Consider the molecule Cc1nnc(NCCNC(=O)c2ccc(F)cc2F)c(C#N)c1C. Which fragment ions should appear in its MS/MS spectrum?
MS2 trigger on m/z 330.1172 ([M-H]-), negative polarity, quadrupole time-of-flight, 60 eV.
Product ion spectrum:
65.0146:4 73.0088:27 93.0150:100 106.0416:2 113.0212:13 147.0645:4 147.0691:12
Ion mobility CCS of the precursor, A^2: 176.3
